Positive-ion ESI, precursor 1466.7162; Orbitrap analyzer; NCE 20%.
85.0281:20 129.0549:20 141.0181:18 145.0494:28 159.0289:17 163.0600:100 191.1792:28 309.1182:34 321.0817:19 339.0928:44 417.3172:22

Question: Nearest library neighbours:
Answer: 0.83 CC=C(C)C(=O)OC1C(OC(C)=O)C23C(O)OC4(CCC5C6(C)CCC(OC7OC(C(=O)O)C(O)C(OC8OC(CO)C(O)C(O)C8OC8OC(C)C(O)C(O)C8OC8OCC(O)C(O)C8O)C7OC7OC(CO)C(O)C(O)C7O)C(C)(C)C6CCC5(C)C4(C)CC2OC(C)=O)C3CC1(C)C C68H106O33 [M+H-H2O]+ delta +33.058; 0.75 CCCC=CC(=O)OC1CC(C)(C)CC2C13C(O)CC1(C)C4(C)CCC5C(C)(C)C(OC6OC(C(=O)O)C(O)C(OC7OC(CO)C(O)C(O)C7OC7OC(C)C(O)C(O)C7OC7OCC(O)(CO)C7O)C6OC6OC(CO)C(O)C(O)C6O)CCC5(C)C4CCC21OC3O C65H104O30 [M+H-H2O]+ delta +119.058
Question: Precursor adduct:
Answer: [M+NH4]+
Question: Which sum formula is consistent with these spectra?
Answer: C69H108O32
Question: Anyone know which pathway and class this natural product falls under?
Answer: Terpenoids > Triterpenoids
Question: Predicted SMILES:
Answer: CC=C(C)C(=O)OC1C(OC(=O)C(C)=CC)C23C(O)CC4(C)C5(C)CCC6C(C)(C)C(OC7OC(C(=O)O)C(O)C(OC8OC(CO)C(O)C(O)C8OC8OC(C)C(O)C(O)C8OC8OCC(O)C(O)C8O)C7OC7OC(CO)C(O)C(O)C7O)CCC6(C)C5CCC4(OC2O)C3CC1(C)C
Question: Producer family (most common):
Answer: Primulaceae
